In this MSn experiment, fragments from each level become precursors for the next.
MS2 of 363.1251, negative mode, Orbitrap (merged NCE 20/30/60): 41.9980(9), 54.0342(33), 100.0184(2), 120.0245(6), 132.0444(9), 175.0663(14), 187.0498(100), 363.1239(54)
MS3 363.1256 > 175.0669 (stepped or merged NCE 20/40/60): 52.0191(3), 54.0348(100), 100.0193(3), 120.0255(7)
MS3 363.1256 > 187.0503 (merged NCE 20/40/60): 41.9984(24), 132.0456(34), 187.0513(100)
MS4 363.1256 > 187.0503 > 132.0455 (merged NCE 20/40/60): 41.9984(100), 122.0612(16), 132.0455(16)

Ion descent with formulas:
C20H16FN4O2- -(C10H8N2O2)-> C10H8FN2-
C20H16FN4O2- -(C10H9FN2)-> C10H7N2O2- -(C2HNO)-> C8H6NO-
What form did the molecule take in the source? [M-H]-. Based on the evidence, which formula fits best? C20H17FN4O2. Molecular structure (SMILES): Cn1nc(-c2ccc(F)cc2)cc1C(=O)Nc1ccc2c(c1)C(=O)NCC2.
